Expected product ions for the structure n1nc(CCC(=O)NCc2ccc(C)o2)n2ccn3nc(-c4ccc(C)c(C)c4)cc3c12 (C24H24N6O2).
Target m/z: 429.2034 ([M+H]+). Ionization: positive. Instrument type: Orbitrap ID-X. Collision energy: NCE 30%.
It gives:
335.1609 40 C18H19N6O+
318.1343 42 C18H16N5O+
95.0487 100 C6H7O+
